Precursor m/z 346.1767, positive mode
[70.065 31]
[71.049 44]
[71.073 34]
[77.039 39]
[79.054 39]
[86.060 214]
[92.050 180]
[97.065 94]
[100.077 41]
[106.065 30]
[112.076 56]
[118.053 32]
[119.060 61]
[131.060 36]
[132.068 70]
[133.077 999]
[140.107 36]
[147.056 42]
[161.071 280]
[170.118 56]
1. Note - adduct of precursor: [M+H]+
2. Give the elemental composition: C18H23N3O4
3. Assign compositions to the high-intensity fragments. 161.071 C9H9N2O+; 133.077 C8H9N2+; 132.068 C8H8N2+; 119.060 C7H7N2+; 112.076 C6H10NO+; 97.065 C6H9O+; 92.050 C6H6N+; 86.060 C4H8NO+
4. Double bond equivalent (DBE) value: 9
5. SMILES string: O=C1CN(C(=O)CN2CCOC3(CCCOC3)C2)c2ccccc2N1
6. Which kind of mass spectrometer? Bruker timsTOF Pro 2
7. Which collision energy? 60 eV
8. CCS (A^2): 184.1
